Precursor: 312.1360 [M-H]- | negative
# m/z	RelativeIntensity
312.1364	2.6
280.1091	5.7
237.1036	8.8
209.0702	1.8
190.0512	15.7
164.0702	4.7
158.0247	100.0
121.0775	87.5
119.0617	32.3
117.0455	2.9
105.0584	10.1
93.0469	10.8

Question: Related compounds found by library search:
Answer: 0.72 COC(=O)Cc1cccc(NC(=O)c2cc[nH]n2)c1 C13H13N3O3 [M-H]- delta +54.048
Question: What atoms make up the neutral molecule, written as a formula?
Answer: C17H19N3O3
Question: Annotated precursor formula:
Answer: C17H18N3O3-
Question: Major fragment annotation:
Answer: 190.0512 C10H8NO3-; 158.0247 C9H4NO2-; 121.0775 C7H9N2-; 119.0617 C7H7N2-; 93.0469 C5H5N2-
Question: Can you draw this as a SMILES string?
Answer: COC(=O)Cc1cccc(NC(=O)c2[nH]nc3c2CCCC3)c1
Question: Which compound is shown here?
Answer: methyl 2-[3-(4,5,6,7-tetrahydro-2H-indazole-3-amido)phenyl]acetate
Question: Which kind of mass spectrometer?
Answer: Bruker timsTOF Pro 2
Question: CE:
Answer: 40 eV
Question: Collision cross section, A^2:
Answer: 184.9
